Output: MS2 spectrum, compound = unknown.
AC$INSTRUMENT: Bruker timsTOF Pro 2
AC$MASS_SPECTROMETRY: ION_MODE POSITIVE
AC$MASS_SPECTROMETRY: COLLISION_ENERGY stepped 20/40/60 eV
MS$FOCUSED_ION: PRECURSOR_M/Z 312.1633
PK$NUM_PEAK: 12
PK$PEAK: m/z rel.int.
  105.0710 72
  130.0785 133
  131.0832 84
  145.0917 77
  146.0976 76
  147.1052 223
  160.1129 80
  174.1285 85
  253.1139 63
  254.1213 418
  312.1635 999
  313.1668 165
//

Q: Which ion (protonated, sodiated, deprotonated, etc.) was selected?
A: [M+H]+
Q: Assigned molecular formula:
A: C16H25NO3S
Q: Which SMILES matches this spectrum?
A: O=S(C)(=O)CCN1CC(c2cc(C)ccc2C)OCC1C
